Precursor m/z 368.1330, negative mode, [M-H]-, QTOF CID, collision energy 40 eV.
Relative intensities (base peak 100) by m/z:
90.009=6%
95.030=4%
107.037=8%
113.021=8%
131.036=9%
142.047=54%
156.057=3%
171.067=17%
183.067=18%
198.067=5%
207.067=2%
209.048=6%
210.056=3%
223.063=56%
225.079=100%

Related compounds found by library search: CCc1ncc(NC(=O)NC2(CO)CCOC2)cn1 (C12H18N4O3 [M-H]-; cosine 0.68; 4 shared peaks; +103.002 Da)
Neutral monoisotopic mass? 369.1401
Which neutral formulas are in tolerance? C19H17F2N5O (+0.4 ppm), C12H20N9O3P (-6.5 ppm), C15H23ClF3N3O2 (-7.6 ppm), C13H24FN3O6S (+8.9 ppm), C15H21FN5O3P (+9.9 ppm); 80 CHNOPSFCl formulas within 10 ppm
MolecularFormula: C19H17F2N5O
Key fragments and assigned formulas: 225.079 C12H9N4O-; 223.063 C12H7N4O-; 183.067 C10H7N4-; 171.067 C9H7N4-; 142.047 C7H6F2N-
DBE: 13
List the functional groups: amide, nitrile, benzene ring, pyrazole, pyrimidine, aryl fluoride
Output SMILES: Cc1nc2c(C#N)cnn2c(C)c1CCC(=O)N(C)c1cc(F)ccc1F
